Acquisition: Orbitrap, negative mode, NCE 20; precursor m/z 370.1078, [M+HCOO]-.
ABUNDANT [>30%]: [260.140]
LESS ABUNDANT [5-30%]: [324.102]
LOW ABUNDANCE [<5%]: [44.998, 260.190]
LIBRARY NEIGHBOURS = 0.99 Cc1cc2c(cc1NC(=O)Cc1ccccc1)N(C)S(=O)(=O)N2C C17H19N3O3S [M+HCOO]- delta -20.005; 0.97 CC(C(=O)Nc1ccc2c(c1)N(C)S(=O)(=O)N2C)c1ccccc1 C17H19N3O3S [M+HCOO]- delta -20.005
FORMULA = C14H19N3O4S
PRECURSOR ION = C15H20N3O6S-
FRAGMENTS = 324.102 C14H18N3O4S-; 260.140 C14H18N3O2-
SMILES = CN1c2ccc(NC(=O)C3CCOCC3)cc2N(C)S1(=O)=O
